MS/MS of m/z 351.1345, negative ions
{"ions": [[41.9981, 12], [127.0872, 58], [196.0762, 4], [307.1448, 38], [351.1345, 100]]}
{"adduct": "[M-H]-", "formula": "C20H20N2O4", "precursor_ion": "C20H19N2O4-", "fragments": "307.1448 C19H19N2O2-; 196.0762 C13H10NO-; 127.0872 C6H11N2O-; 41.9981 CNO-", "neutral_losses": "CO2 (carbon dioxide) to 307.1448", "smiles": "NC(=O)C1CCN(C(=O)c2ccccc2-c2ccccc2C(=O)O)CC1", "instrument": "Orbitrap ID-X", "collision_energy": "NCE 20%"}
